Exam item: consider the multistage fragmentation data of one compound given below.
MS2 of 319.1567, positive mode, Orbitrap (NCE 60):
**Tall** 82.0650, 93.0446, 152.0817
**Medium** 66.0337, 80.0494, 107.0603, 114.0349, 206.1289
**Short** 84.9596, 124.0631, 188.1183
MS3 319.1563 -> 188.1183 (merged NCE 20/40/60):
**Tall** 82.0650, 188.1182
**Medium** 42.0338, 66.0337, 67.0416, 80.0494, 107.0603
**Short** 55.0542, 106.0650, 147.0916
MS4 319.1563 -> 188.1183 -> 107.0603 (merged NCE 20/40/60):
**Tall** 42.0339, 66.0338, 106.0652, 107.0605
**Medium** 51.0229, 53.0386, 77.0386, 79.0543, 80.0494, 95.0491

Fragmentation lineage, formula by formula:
C16H20FN4O2+ -(C5H6FNO2)-> C11H14N3+ -(C5H7N)-> C6H7N2+
1. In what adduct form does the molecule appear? [M+H]+
2. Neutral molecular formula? C16H19FN4O2
3. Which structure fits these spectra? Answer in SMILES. Cc1cc(N2CCC(Oc3ncccc3F)CC2)nc(CO)n1
4. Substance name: (4-{4-[(3-fluoropyridin-2-yl)oxy]piperidin-1-yl}-6-methylpyrimidin-2-yl)methanol
